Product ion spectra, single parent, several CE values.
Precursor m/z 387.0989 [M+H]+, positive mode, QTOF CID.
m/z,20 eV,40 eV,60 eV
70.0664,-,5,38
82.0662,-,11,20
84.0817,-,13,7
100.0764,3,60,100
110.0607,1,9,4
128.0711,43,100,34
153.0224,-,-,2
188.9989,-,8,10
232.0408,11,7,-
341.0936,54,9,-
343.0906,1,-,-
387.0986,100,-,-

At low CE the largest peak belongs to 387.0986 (C16H21Cl2N4O3+); by high CE, 100.0764 (C5H10NO+) is largest.
Molecular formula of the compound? C16H20Cl2N4O3. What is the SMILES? c1nc(N2CCN(C(=O)CN3CCCC3C(=O)O)CC2)c(Cl)cc1Cl.
